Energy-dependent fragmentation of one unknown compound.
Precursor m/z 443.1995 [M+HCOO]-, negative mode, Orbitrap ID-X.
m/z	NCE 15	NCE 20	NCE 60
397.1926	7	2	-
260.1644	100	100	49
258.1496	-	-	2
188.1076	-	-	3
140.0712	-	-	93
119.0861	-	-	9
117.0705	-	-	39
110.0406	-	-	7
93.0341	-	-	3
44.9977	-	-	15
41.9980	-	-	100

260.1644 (C16H22NO2-) rules the low-energy spectrum, and 41.9980 (CNO-) rules the high-energy one.
fragments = 260.1644 C16H22NO2-, 140.0712 C7H10NO2-, 117.0705 C9H9-, 44.9977 CHO2-, 41.9980 CNO-
formula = C23H27FN2O3
smiles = CCC(C(=O)NC1CCCC(OC(=O)Nc2ccc(F)cc2)C1)c1ccccc1
